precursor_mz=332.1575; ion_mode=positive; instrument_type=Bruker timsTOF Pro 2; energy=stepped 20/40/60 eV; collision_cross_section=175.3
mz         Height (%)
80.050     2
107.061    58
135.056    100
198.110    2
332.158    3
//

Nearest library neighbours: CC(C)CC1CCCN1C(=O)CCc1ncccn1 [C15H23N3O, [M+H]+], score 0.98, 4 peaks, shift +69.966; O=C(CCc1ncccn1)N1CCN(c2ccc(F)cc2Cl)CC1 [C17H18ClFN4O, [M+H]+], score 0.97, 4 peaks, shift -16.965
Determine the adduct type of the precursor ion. [M+H]+
Which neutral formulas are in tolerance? C18H19F2N3O (+1.8 ppm), C10H23F2N5O3S (+3.8 ppm), C14H26N3O2PS (+5.7 ppm), C17H21N3O4 (-9.0 ppm); 42 CHNOPSFCl formulas within 10 ppm
Top-ranked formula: C18H19F2N3O
Interpreted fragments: 135.056 C7H7N2O+
Structural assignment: O=C(CCc1ncccn1)N1CCCCC1c1ccc(F)cc1F
Title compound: 1-[2-(2,4-difluorophenyl)piperidin-1-yl]-3-(pyrimidin-2-yl)propan-1-one
